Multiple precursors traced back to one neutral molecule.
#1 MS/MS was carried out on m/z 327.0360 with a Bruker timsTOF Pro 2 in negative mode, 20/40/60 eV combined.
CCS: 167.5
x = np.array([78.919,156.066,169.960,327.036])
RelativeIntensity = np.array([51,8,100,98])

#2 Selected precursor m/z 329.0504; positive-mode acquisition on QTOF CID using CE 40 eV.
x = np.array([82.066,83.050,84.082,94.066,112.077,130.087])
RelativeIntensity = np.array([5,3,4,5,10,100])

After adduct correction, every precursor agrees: 328.0433 from 327.0360 as [M-H]-, 328.0431 from 329.0504 as [M+H]+.
Question: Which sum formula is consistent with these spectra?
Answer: C13H17BrN2O3
Question: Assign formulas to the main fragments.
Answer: from the [M-H]- precursor, 169.960 C6H5BrN-; 156.066 C7H10NO3-; 78.919 Br-
Question: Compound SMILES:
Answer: N1(CC(=O)Nc2ccc(Br)cc2)CC(O)CC1CO
